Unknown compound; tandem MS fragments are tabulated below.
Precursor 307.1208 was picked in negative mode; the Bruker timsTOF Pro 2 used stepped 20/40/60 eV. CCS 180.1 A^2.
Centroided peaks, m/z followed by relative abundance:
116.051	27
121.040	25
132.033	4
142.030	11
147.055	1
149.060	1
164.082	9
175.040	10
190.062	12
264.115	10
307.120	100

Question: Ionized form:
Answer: [M-H]-
Question: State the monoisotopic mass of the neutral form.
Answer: 308.1273
Question: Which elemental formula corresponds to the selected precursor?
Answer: C17H15N4O2-
Question: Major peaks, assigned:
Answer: 190.062 C9H8N3O2-; 121.040 C6H5N2O-; 116.051 C8H6N-
Question: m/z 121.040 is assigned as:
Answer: C6H5N2O-
Question: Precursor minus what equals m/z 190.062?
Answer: C8H7N
Question: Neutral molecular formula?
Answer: C17H16N4O2
Question: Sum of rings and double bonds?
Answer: 12
Question: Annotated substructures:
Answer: amide; aniline nitrogen; benzene ring; pyridine; alkyne
Question: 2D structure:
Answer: C#Cc1cccc(NC(=O)CN(C)c2ccnc(C(N)=O)c2)c1
